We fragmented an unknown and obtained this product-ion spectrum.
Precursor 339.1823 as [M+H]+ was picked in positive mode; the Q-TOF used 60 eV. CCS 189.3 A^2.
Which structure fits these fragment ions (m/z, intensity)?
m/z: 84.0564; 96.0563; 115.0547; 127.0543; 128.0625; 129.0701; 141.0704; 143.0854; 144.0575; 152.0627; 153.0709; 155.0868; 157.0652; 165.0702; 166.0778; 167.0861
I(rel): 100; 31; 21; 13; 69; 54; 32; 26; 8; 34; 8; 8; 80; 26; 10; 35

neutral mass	338.1743
precursor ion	C19H23N4O2+
fragments	167.0861 C13H11+; 157.0652 C11H9O+; 129.0701 C10H9+; 128.0625 C10H8+; 84.0564 C3H6N3+
formula	C19H22N4O2
rdbe	11
groups	amide; benzene ring; pyrazole
smiles	NC(=O)CCn1ccc(NC(=O)C2CC23CCCc2ccccc23)n1
name	N-[1-(2-carbamoylethyl)-1H-pyrazol-3-yl]-3',4'-dihydro-2'H-spiro[cyclopropane-1,1'-naphthalene]-3-carboxamide
